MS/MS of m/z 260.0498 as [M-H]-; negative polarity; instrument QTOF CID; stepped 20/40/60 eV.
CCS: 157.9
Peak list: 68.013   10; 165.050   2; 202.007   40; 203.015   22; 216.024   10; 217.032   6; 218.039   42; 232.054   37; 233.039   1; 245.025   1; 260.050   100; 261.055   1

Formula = C12H11N3O2S
Smiles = CC(C)c1csc2nc(-c3ccon3)[nH]c(=O)c12
